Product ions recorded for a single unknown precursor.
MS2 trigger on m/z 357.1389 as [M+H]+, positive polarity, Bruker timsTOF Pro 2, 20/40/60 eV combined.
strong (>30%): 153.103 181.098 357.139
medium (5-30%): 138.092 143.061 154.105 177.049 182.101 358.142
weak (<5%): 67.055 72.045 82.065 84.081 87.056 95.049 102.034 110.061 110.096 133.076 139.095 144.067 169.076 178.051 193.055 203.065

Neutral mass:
356.1307
Which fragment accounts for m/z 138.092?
C8H12NO+
Elemental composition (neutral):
C18H20N4O2S
Assigned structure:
Cc1nc2ccccc2nc1SCCN1C(=O)NC2(CCCC2)C1=O
